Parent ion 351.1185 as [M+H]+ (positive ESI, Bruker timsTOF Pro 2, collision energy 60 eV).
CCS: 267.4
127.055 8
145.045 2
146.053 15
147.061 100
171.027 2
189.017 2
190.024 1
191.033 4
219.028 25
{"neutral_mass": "350.1100", "candidate_formulas": "C12H23ClN6S2 (-0.5 ppm), C17H19FN2O3S (+3.4 ppm), C11H24ClFN2O5S (+9.6 ppm); 102 CHNOPSFCl formulas within 10 ppm", "formula": "C17H19FN2O3S", "fragments": "219.028 C12H8FOS+, 191.033 C11H8FS+", "smiles": "CCOC(=O)NCCNC(=O)c1cc(C)c(-c2ccc(F)cc2)s1"}
